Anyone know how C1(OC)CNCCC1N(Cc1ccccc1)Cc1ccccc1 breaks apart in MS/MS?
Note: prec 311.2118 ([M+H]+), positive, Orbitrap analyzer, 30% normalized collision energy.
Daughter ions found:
84.080 = 100.0 / 198.128 = 30.4 / 91.054 = 15.9 / 114.091 = 13.2 / 82.065 = 9.5 / 85.064 = 6.9 / 181.101 = 3.5
